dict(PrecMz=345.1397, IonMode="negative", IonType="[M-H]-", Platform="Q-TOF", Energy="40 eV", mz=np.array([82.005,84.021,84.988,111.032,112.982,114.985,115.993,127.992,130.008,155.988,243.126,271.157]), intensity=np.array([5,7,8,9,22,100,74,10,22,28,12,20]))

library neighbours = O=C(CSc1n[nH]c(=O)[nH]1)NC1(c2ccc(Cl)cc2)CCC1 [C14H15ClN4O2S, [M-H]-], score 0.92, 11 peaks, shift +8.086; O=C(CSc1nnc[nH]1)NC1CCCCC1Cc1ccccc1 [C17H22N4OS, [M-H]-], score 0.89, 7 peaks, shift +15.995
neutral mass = 346.1463
formula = C17H22N4O2S
fragments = 155.988 C4H2N3O2S-; 130.008 C3H4N3OS-; 127.992 C3H2N3OS-; 115.993 C2H2N3OS-; 112.982 C3HN2OS-; 84.021 C2H2N3O-; 82.005 C2N3O-
smiles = Cc1ccc(C2(CNC(=O)CSc3n[nH]c(=O)[nH]3)CCC2)cc1C
name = N-{[1-(3,4-dimethylphenyl)cyclobutyl]methyl}-2-[(5-oxo-4,5-dihydro-1H-1,2,4-triazol-3-yl)sulfanyl]acetamide
